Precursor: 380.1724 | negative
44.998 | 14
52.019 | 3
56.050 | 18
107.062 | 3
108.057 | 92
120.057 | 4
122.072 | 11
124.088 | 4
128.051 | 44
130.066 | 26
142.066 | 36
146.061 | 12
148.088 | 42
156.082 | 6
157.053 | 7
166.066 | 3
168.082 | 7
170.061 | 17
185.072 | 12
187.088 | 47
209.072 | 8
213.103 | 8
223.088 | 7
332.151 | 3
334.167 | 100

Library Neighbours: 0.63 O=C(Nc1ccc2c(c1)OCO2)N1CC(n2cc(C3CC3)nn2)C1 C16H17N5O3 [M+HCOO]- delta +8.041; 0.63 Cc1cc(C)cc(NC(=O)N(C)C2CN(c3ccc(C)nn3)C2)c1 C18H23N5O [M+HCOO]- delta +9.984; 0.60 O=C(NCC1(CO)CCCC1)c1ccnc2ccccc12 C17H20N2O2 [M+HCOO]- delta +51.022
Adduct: [M+HCOO]-
Neutral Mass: 335.1746
Formula: C19H21N5O
Neutral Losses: CH2O2 (formic acid from the adduct) to 334.167
Smiles: Cc1ccc(N2CC(N(C)C(=O)Cc3c[nH]c4ccccc34)C2)nn1
Instrument: Orbitrap ID-X, MSn scans merged into one pseudo-MS2
Collision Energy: stepped or merged NCE 15/20/40/60
